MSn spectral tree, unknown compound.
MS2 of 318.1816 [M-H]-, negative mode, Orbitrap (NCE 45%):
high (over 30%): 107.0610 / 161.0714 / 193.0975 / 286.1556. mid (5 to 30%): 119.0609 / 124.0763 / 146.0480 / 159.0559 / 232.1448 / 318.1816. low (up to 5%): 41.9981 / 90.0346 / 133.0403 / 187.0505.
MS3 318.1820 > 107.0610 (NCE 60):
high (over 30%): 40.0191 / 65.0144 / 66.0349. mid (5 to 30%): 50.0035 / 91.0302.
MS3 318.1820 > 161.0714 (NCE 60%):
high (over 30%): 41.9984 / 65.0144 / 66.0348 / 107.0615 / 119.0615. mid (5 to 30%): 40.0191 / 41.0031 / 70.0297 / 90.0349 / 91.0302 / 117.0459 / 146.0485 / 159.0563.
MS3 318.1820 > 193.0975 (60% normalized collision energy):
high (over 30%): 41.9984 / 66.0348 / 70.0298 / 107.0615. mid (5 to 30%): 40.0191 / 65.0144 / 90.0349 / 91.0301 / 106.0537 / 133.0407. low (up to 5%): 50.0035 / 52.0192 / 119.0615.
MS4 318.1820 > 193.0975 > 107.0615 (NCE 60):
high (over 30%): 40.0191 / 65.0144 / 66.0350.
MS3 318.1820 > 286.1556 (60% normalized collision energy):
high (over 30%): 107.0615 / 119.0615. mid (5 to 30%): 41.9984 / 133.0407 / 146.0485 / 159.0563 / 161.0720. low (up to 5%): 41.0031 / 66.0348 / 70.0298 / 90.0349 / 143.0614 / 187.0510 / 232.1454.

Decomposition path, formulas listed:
C17H24N3O3- -(C11H17NO3)-> C6H7N2-
C17H24N3O3- -(C8H15NO2)-> C9H9N2O-
C17H24N3O3- -(C7H11NO)-> C10H13N2O2- -(C4H6O2)-> C6H7N2-
C17H24N3O3- -(CH4O)-> C16H20N3O2-
- Determine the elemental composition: C17H25N3O3
- Structure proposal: COC(C)C(=O)Nc1cccc(NC(=O)CCC2CCNC2)c1
